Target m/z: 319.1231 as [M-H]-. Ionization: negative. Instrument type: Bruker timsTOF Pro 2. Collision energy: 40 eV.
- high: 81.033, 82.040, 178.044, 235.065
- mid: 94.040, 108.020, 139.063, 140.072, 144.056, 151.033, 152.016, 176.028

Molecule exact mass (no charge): 320.1307
Deduce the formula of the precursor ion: C15H19N4O2S-
Fragment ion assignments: 235.065 C10H11N4OS-, 178.044 C8H8N3S-, 82.040 C3H4N3-
Neutral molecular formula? C15H20N4O2S
Please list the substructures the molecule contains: amide, thiophene, pyrazole
Please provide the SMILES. CCC(C)C(=O)NCC(=O)Nc1ccnn1Cc1ccsc1
